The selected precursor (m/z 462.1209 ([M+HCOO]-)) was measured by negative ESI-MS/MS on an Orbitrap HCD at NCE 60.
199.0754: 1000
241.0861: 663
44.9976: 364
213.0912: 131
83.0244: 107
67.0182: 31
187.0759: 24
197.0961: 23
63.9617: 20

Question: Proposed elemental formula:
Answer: C21H23NO6S
Question: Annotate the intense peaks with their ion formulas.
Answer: 241.0861 C15H13O3-; 213.0912 C14H13O2-; 199.0754 C13H11O2-
Question: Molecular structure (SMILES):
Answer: Cc1coc2c1c(C)cc1oc(=O)c(CC(=O)NC3(C)CCS(=O)(=O)C3)c(C)c12
